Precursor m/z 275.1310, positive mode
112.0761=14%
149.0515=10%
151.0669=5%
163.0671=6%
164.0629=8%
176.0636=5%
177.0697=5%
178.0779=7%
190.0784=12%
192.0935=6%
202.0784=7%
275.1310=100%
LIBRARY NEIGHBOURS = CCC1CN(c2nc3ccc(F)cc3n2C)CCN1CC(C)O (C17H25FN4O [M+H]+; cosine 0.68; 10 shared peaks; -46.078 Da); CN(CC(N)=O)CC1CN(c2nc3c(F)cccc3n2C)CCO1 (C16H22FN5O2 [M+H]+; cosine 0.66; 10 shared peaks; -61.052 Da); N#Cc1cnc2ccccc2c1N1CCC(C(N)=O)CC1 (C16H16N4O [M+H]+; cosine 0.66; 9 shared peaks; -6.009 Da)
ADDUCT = [M+H]+
CANDIDATE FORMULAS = C14H15FN4O (+2.7 ppm), C12H20FN2O2P (-3.4 ppm), C13H20ClFN2O (-4.0 ppm), C8H17F3N4O3 (-5.7 ppm), C11H21F3O2S (+8.3 ppm); 21 CHNOPSFCl formulas within 10 ppm
FORMULA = C14H15FN4O
SMILES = c12cccc(F)c1ncnc2N1CCN(C)C(=O)C1C
NAME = 4-(8-fluoroquinazolin-4-yl)-1,3-dimethylpiperazin-2-one
INSTRUMENT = Bruker timsTOF Pro 2
COLLISION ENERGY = 20/40/60 eV combined
CCS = 160.0
